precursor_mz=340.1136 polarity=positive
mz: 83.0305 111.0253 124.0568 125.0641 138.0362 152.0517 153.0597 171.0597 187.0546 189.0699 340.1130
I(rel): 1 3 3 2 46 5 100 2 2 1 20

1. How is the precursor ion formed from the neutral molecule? [M+H]+
2. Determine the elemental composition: C15H18FN3O3S
3. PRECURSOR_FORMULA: C15H19FN3O3S+
4. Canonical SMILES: CC(C)Cn1cnc(S(=O)(=O)N2CCOc3ccc(F)cc32)c1
5. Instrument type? Bruker timsTOF Pro 2
6. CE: stepped 20/40/60 eV
7. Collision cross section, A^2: 172.4
